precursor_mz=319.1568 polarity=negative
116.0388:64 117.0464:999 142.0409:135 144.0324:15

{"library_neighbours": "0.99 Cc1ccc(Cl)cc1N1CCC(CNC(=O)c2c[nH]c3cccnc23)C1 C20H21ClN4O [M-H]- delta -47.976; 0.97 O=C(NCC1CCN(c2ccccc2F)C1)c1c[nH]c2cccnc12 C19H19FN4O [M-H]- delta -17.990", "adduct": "[M-H]-", "neutral_mass": "320.1637", "formula": "C19H20N4O", "fragments": "142.0409 C8H4N3-; 117.0464 C7H5N2-; 116.0388 C7H4N2-", "rdbe": "12", "smiles": "O=C(NCC1CCN(c2ccccc2)C1)c1c[nH]c2cccnc12", "instrument": "Bruker timsTOF Pro 2", "collision_energy": "60 eV", "ccs": "185.3"}
